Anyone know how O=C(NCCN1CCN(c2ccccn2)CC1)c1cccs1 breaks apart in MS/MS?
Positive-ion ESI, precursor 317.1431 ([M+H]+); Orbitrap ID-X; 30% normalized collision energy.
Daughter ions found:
110.9899: 0.03
121.0758: 0.67
147.0915: 0.06
154.0318: 1.00
164.1180: 0.15
299.1322: 0.02
317.1426: 0.20
